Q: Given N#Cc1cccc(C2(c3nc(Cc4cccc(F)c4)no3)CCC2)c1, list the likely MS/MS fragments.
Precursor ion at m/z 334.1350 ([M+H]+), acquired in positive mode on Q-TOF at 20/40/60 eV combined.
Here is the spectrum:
+++ (above 30% of base peak) at m/z 109.0457 [C7H6F+] 129.0707 156.0814 334.1354 [C20H17FN3O+].
++ (5-30%) at m/z 83.0295 116.0503 127.0548 151.0669 [C8H8FN2+] 306.1040 [C18H13FN3O+].
+ (below 5%) at m/z 89.0391 [C7H5+] 101.0387 124.0562 141.0579 [C10H7N+] 142.0671 154.0655 [C11H8N+] 155.0717 [C11H9N+].
CCS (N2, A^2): 175.9
